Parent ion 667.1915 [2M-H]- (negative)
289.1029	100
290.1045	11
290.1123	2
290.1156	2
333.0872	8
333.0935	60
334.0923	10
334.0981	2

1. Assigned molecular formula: C16H18N2O4S
2. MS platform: Bruker timsTOF Pro 2
3. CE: 40 eV
4. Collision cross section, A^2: 241.4
